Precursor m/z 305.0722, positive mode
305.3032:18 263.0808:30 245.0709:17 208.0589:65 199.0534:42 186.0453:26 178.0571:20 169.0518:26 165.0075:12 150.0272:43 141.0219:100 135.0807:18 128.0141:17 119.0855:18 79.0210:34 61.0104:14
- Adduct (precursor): [M]+
- Exact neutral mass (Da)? 305.0722
- Formula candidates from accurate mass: C13H9F2N5O2 (+1.0 ppm), C15H15NO4S (+1.9 ppm), C16H11N5S (-2.5 ppm); 25 CHNOPSFCl formulas within 5 ppm
- Suggest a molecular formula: C15H15NO4S
- What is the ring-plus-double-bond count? 9
- So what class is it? Benzenoids > Benzene and substituted derivatives > Toluenes
- Annotation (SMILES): COC(=O)c1cccc(NS(=O)(=O)c2ccc(C)cc2)c1
- Any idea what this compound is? MSAB
- MS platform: Orbitrap ID-X
- Energy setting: NCE 20
